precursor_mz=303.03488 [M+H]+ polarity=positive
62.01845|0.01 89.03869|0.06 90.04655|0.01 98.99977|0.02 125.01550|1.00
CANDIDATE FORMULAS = C15H11ClN2OS (-1.5 ppm), C8H11FO11 (-3.1 ppm), C8H2F4N8O (-3.9 ppm); 33 CHNOPSFCl formulas within 5 ppm
FORMULA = C15H11ClN2OS
SMILES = C(Sc1nc(=O)c2ccccc2[nH]1)c1cccc(Cl)c1
INSTRUMENT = Orbitrap ID-X
COLLISION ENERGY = NCE 60
